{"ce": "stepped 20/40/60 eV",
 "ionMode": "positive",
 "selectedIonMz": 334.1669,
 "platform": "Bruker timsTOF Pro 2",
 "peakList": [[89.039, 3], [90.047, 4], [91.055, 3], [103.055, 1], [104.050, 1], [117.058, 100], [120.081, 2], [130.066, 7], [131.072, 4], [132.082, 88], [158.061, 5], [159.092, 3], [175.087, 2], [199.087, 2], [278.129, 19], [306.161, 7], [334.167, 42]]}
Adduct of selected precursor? [M+H]+
Elemental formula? C19H19N5O
Assign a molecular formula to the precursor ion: C19H20N5O+
Give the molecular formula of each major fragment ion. 159.092 C10H11N2+, 158.061 C10H8NO+, 132.082 C9H10N+, 131.072 C9H9N+, 130.066 C9H8N+, 117.058 C8H7N+, 90.047 C7H6+, 89.039 C7H5+
Can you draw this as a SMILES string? c1(C)cccc(-n2cc(C(=O)NCC3(c4ccccn4)CC3)nn2)c1
